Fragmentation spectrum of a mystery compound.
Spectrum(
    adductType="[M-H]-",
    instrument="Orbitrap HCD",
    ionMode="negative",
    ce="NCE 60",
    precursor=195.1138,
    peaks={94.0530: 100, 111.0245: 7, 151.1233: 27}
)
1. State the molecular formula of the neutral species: C10H16N2O2
2. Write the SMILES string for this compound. CC(C)(C)Cc1cn[nH]c1CC(=O)O
